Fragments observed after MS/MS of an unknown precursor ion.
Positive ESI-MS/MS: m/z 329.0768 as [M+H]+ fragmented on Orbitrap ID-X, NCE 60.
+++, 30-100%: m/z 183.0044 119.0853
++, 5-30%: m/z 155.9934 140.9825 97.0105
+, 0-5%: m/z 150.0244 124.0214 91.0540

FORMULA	C17H16N2OS2
SMILES	s1cc(-c2cccs2)nc1NC(=O)Cc1ccc(C)cc1C
